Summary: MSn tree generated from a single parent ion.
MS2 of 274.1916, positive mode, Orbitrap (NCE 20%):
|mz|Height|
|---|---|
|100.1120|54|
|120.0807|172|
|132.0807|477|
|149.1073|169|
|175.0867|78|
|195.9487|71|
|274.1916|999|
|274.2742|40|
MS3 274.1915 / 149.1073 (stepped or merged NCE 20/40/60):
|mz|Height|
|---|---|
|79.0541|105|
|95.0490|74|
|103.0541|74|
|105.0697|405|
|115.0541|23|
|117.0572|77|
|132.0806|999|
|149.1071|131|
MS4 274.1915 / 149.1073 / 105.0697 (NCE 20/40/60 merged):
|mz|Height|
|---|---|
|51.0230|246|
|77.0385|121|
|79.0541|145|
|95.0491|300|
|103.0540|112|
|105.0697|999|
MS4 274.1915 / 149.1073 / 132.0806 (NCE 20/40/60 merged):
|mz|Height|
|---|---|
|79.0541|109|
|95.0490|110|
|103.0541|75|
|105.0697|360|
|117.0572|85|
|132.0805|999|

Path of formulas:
C16H24N3O+, minus C7H11NO gives C9H13N2+, minus CH4N2 gives C8H9+
C16H24N3O+, minus C7H11NO gives C9H13N2+, minus H3N gives C9H10N+
Question: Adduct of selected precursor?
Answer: [M+H]+
Question: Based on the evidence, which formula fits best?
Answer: C16H23N3O
Question: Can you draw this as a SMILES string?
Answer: O=C(NCc1ccc2c(c1)CNC2)NC1CCCCC1
